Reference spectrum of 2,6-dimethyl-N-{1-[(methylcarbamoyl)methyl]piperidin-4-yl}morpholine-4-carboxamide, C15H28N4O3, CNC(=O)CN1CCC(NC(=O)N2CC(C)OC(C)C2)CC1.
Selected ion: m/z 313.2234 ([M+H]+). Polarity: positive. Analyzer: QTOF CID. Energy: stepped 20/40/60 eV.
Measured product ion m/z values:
84.045 24 C4H6NO+
96.081 44 C6H10N+
116.108 21 C6H14NO+
139.087 494 C7H11N2O+
142.087 50 C7H12NO2+
198.126 999 C9H16N3O2+
313.225 40 C15H29N4O3+
Ion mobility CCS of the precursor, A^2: 181.7
